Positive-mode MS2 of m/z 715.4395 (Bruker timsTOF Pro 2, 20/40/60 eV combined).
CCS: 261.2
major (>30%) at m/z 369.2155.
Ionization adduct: [2M+Na]+. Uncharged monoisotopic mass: 346.2256. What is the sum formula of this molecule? C20H30N2O3. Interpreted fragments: 369.2155 C20H30N2NaO3+.
